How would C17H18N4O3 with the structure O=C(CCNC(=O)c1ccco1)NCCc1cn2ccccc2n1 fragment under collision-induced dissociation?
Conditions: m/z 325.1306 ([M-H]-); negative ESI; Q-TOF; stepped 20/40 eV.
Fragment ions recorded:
• 181.061;999
• 325.132;321
• 110.023;196
• 113.035;114
• 257.104;65
Collision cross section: 172.0
